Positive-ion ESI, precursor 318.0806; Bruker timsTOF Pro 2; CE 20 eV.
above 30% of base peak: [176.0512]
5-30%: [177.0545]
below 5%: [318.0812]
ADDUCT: [M+H]+
FORMULA: C16H13ClFN3O
PRECURSOR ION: C16H14ClFN3O+
RDBE: 11
SMILES: Cn1cc(C(=O)NCc2ccc(Cl)cn2)c2cc(F)ccc21
NAME: N-[(5-chloropyridin-2-yl)methyl]-5-fluoro-1-methyl-1H-indole-3-carboxamide
